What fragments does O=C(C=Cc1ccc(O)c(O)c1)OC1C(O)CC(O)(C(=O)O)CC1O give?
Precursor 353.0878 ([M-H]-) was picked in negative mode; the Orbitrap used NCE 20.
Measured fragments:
Intense, above 30% of base peak: [173.045,179.035,191.056]
Moderate, 5-30%: [135.045,353.085]
Faint, below 5%: [155.035]
